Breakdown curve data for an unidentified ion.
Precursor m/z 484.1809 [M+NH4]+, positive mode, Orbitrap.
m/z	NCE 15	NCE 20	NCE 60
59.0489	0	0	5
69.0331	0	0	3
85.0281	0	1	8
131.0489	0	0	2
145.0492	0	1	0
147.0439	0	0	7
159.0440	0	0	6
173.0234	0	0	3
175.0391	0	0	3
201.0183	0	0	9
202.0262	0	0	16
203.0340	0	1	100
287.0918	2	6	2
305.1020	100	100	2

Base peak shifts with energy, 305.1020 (C16H17O6+) first, then 203.0340 (C11H7O4+) at the top of the ramp.
- What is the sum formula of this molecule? C22H26O11
- What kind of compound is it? Phenylpropanoids and polyketides > Coumarins and derivatives > Furanocoumarins
- Elucidated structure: CC(C)(OC1OC(CO)C(O)C(O)C1O)C(O)COc1c2ccoc2cc2oc(=O)ccc12
- Occurs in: Prangos pabularia
